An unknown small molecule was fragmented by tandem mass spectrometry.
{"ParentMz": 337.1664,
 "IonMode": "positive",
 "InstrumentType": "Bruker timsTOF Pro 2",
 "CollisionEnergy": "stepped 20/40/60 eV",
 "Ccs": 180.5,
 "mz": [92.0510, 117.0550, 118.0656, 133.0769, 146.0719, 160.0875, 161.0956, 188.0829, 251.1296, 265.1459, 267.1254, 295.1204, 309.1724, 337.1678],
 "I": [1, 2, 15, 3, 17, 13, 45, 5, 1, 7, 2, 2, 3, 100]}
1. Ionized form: [M+H]+
2. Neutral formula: C19H20N4O2
3. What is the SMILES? Cc1cc(C(=O)N2CC(C)Oc3ccccc32)c2c(C)nn(C)c2n1
